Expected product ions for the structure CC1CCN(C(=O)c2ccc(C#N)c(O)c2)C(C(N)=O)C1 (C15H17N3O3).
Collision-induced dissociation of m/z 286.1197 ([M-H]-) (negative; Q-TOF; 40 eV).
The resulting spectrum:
mz,intensity
116.014,23
117.022,42
118.030,100
143.025,38
213.104,13
215.119,38
225.067,13
241.098,76
243.114,84
267.078,15
268.110,16
269.094,62
CCS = 170.6
